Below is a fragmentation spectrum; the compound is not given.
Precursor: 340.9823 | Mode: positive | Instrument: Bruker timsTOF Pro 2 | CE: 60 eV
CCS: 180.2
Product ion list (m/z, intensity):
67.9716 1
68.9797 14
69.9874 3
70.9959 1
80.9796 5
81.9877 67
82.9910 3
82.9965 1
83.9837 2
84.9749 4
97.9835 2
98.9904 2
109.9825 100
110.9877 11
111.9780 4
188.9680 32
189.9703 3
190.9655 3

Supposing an [M+H]+ ion, M works out to 340.9823 - 1.0073 = 339.9750 Da.
Of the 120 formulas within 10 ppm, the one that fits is C13H9ClN2O3S2 (+2.1 ppm, RDBE 10).
MS2 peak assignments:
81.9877 C4H2S+, loss of C9H8ClN2O3S
80.9796 C4HS+, loss of C9H9ClN2O3S
Fragment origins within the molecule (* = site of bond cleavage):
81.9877 *c1csc(*)c1
80.9796 *c1csc(*)c1
Structure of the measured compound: 3-(3-chlorophenyl)-5-(5-methanesulfonylthiophen-3-yl)-1,2,4-oxadiazole, C13H9ClN2O3S2, CS(=O)(=O)c1cc(-c2nc(-c3cccc(Cl)c3)no2)cs1.
